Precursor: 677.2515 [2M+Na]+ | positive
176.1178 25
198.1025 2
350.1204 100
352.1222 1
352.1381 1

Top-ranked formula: C14H16F3N5O
Formula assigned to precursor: C28H32F6N10NaO2+
Identify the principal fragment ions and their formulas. 350.1204 C14H16F3N5NaO+, 176.1178 C10H14N3+
Identify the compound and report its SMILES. C(c1ncccn1)N1CCCCC1c1nnc(CC(F)(F)F)o1
MS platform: Bruker timsTOF Pro 2
Energy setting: 40 eV
CCS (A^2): 238.0
